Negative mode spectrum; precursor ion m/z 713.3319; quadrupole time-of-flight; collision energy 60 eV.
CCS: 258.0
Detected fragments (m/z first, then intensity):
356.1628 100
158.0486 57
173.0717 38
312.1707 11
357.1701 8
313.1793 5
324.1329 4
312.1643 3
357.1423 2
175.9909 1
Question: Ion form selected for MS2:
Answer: [2M-H]-
Question: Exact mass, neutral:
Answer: 357.1689
Question: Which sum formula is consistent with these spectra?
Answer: C19H23N3O4
Question: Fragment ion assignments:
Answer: 356.1628 C19H22N3O4-; 312.1707 C18H22N3O2-; 173.0717 C10H9N2O-
Question: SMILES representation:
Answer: COc1ccc(-n2ccc(C(=O)N3CCCCC3CCC(=O)O)n2)cc1
